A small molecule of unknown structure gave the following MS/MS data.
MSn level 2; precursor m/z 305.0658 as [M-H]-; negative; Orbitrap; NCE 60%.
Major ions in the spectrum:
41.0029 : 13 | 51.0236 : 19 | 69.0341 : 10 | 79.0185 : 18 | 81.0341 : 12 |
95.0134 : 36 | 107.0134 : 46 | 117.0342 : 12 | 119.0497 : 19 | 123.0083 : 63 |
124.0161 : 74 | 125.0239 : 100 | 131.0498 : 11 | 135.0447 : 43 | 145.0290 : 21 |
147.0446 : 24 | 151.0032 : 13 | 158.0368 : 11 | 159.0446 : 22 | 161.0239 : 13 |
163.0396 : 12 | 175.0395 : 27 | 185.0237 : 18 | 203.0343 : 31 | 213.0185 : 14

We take [M-H]-, so the intact neutral weighs 305.0658 + 1.0073 = 306.0731 Da.
Q: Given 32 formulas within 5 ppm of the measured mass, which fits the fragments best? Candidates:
C9H15N4O6P +0.5 ppm, 100%
C16H15FO3S +1.6 ppm, 92%
C13H16F2O4S -2.2 ppm, 91%
C15H14O7 -2.9 ppm, 100%
Fragment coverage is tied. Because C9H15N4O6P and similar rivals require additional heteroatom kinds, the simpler C15H14O7 is chosen (-2.9 ppm; RDBE 9).
Identify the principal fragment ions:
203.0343 C11H7O4-, loss of C4H6O3
147.0446 C9H7O2-, loss of C6H6O5
145.0290 C9H5O2-, loss of C6H8O5
135.0447 C8H7O2-, loss of C7H6O5
125.0239 C6H5O3-, loss of C9H8O4
124.0161 C6H4O3-, loss of C9H9O4
123.0083 C6H3O3-, loss of C9H10O4
107.0134 C6H3O2-, loss of C9H10O5
95.0134 C5H3O2-, loss of C10H10O5
Formula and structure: C15H14O7; CCOC(=O)c1ccc(CC(=O)c2ccc(O)c(O)c2O)o1
